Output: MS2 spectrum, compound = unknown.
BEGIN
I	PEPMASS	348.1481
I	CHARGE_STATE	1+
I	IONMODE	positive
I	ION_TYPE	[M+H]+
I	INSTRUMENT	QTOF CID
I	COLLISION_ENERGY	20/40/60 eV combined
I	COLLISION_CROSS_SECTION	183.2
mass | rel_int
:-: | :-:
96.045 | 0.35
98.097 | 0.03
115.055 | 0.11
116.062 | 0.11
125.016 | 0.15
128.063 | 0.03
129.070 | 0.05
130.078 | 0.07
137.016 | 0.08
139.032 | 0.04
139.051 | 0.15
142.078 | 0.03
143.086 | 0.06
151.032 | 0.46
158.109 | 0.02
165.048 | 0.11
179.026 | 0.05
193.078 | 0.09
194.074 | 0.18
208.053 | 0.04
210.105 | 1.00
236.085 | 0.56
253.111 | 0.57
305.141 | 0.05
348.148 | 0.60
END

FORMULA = C18H22ClN3O2
SMILES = Cc1ocnc1CNC(=O)N1CCC(C)(c2ccc(Cl)cc2)CC1
NAME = 4-(4-chlorophenyl)-4-methyl-N-[(5-methyl-1,3-oxazol-4-yl)methyl]piperidine-1-carboxamide
